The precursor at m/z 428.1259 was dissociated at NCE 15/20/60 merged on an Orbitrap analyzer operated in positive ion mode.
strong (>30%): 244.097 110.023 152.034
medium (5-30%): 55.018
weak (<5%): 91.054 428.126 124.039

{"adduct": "[M+H]+", "formula": "C23H22ClNO5", "groups": "ester; imide; ketone; benzene ring; aryl chloride", "smiles": "CC(OC(=O)CCN1C(=O)C2C3C=CC(C4CC34)C2C1=O)C(=O)c1cccc(Cl)c1", "name": "1-(3-chlorophenyl)-1-oxopropan-2-yl 3-(1,3-dioxooctahydro-4,6-ethenocyclopropa[f]isoindol-2(1H)-yl)propanoate"}
